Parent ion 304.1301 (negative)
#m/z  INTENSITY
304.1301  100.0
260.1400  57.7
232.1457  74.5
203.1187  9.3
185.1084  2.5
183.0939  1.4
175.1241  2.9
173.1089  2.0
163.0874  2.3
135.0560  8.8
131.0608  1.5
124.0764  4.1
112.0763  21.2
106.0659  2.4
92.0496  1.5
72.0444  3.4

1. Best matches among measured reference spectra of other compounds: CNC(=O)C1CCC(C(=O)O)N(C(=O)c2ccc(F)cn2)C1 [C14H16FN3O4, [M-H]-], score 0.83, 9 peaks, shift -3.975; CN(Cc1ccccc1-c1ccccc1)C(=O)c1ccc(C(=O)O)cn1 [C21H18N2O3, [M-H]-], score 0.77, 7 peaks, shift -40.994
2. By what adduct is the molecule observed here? [M-H]-
3. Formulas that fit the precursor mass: C15H19N3O4 (-0.6 ppm), C12H23ClF3NO2 (+1.4 ppm), C13H24FN3S2 (-7.2 ppm); 27 CHNOPSFCl formulas within 10 ppm
4. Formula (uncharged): C15H19N3O4
5. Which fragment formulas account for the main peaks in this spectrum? 260.1400 C14H18N3O2-; 232.1457 C13H18N3O-; 112.0763 C6H10NO-
6. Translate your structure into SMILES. CNC(=O)C1CCC(C(=O)O)N(C(=O)c2ncccc2C)C1
7. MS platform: Bruker timsTOF Pro 2
8. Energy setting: stepped 20/40/60 eV
9. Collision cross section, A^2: 180.8
